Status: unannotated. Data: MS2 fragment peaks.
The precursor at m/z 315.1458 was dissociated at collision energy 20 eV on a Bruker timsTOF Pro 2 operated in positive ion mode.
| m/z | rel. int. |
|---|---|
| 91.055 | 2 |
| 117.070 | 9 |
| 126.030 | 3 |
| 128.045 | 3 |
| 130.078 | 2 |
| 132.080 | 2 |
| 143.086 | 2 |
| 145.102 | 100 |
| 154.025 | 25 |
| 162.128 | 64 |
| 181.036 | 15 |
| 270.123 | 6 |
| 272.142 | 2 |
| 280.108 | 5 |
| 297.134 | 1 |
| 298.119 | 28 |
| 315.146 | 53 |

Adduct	[M+H]+
Neutral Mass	314.1379
Precursor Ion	C16H19N4O3+
Fragments	298.119 C16H16N3O3+, 181.036 C6H5N4O3+, 162.128 C11H16N+, 154.025 C5H4N3O3+, 145.102 C11H13+
Neutral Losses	H3N (ammonia) to 298.119
Formula	C16H18N4O3
Rdbe	10
Groups	amide; aniline nitrogen; benzene ring; pyrimidine
Smiles	CCC1c2ccccc2CCN1C(=O)c1[nH]c(=O)[nH]c(=O)c1N
